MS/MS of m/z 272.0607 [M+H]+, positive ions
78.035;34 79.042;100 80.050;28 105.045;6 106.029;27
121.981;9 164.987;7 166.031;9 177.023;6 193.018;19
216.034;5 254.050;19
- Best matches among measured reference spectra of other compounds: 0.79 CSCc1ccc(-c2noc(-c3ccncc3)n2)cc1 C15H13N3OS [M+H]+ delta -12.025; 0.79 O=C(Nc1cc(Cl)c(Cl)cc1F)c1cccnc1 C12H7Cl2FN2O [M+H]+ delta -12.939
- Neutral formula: C12H9N5OS
- Any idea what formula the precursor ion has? C12H10N5OS+
- Assign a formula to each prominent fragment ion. 254.050 C12H8N5S+; 193.018 C7H5N4OS+; 164.987 C5HN4OS+; 121.981 C4N3S+; 106.029 C6H4NO+; 80.050 C5H6N+; 79.042 C5H5N+; 78.035 C5H4N+
- What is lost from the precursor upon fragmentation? H2O (water) to 254.050
- In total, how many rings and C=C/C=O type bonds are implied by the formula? 11
- SMILES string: N#Cc1c(NC(=O)c2ccncc2)nc2n1CCS2
- MS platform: Bruker timsTOF Pro 2
- CE: 40 eV
- Collision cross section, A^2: 166.7
